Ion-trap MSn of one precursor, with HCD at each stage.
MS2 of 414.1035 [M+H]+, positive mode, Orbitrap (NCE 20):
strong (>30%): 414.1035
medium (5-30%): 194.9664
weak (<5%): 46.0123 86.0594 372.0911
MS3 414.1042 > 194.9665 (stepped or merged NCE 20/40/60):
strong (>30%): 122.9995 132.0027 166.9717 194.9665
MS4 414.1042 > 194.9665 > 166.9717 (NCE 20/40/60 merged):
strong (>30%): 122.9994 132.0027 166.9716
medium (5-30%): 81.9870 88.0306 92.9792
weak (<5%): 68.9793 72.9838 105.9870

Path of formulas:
C21H21ClN3O2S+ -(C12H17N3O)-> C9H4ClOS+ -(CO)-> C8H4ClS+
Formula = C21H20ClN3O2S
Smiles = CC(=O)N1CCN(c2ccccc2NC(=O)c2sc3ccccc3c2Cl)CC1
